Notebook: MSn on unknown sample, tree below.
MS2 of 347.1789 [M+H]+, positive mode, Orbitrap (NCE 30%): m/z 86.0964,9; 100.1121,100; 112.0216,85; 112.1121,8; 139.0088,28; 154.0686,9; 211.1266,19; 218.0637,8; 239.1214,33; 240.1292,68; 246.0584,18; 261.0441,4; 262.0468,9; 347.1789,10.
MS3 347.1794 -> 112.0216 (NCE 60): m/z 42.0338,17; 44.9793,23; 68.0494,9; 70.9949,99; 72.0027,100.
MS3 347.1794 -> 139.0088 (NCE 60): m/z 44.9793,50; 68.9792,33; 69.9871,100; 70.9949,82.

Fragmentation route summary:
C19H27N2O2S+ -(C14H21NO2)-> C5H6NS+
C19H27N2O2S+ -(C13H22NO)-> C6H5NOS+
Formula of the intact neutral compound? C19H26N2O2S
Which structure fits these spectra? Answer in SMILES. CCCN(CCC)C(=O)c1sc(COc2ccc(C)cc2)nc1C
